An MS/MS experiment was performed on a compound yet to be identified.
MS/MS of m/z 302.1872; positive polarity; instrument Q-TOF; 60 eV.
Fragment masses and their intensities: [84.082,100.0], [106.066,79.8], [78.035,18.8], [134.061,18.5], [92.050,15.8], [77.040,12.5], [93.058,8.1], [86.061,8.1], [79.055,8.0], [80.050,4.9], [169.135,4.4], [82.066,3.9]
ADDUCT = [M+H]+
FORMULA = C17H23N3O2
SMILES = c1cncc(CCC(=O)N2CCCC(N3CCCC3=O)C2)c1
